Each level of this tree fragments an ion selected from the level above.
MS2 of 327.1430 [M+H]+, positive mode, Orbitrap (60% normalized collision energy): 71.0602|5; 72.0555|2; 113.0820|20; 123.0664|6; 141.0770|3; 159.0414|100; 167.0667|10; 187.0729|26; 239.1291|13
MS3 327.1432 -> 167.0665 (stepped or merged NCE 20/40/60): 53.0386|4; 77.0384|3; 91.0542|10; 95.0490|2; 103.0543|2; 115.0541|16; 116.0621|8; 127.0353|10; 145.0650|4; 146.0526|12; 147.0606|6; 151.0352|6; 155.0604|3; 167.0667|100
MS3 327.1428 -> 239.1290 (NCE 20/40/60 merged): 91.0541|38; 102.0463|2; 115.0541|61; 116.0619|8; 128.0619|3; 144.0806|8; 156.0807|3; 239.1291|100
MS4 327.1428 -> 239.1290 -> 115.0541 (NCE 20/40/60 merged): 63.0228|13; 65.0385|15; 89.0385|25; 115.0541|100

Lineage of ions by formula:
C15H18F3N4O+ -(C5H9FN4O)-> C10H9F2+
C15H18F3N4O+ -(CH3F3O)-> C14H15N4+ -(C5H8N4)-> C9H7+
formula	C15H17F3N4O
smiles	Cc1nc(NC(=O)C(C)(C)c2cccc(C(F)(F)F)c2)nn1C
